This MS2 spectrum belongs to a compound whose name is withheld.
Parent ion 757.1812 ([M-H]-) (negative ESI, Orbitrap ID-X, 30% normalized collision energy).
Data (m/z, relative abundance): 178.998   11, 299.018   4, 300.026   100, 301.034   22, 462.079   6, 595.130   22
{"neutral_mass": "758.1906", "neutral_losses": "C6H10O5 (an anhydrohexose) to 595.130", "formula": "C32H38O21", "rdbe": "14", "groups": "phenol; alcohol; glycoside; benzene ring", "smiles": "O=c1c(OC2OC(CO)C(O)C(OC3OC(CO)C(O)C(O)C3OC3OCC(O)C(O)C3O)C2O)c(-c2ccc(O)c(O)c2)oc2cc(O)cc(O)c12"}
